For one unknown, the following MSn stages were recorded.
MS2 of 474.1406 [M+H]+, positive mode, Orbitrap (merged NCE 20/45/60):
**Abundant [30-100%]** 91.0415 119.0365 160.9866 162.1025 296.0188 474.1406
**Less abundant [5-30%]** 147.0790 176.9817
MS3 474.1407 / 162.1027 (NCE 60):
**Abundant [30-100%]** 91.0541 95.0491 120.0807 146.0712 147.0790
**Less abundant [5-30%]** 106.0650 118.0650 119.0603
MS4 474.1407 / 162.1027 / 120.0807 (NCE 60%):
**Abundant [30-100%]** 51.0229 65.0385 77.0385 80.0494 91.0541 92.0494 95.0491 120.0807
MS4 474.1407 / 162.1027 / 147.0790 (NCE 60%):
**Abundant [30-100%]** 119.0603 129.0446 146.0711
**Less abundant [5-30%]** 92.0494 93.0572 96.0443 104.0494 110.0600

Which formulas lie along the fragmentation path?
C22H22F2N5O3S+, minus C13H10F2N2O3S gives C9H12N3+, minus CH2N2 gives C8H10N+
C22H22F2N5O3S+, minus C13H10F2N2O3S gives C9H12N3+, minus CH3 gives C8H9N3+
- Determine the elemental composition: C22H21F2N5O3S
- Propose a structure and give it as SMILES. Nc1nccc(C2CCCN(C(=O)c3cccc(NS(=O)(=O)c4ccc(F)c(F)c4)c3)C2)n1
